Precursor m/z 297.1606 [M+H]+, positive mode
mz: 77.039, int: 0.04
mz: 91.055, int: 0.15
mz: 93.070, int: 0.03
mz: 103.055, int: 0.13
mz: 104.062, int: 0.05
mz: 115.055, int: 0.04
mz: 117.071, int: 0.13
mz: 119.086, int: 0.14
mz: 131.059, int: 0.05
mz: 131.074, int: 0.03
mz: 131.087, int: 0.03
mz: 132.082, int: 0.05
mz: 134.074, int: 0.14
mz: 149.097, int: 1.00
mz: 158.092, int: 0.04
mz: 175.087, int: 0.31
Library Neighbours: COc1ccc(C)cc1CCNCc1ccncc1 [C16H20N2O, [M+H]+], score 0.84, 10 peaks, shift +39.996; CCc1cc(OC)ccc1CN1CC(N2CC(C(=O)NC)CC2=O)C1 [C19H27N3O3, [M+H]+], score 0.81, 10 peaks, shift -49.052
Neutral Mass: 296.1525
Candidate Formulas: C11H20N8S (+0.5 ppm), C18H20N2O2 (+2.9 ppm), C11H17FN8O (+8.1 ppm), C15H24N2O2S (-8.5 ppm); 23 CHNOPSFCl formulas within 10 ppm
Formula: C18H20N2O2
Fragments: 175.087 C10H11N2O+; 149.097 C10H13O+; 134.074 C9H10O+; 119.086 C9H11+; 91.055 C7H7+
Smiles: COc1ccc(C)cc1C(C)Nc1ccc2c(c1)C(=O)NC2
Instrument: Bruker timsTOF Pro 2
Collision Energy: stepped 20/40/60 eV
Ccs: 171.9
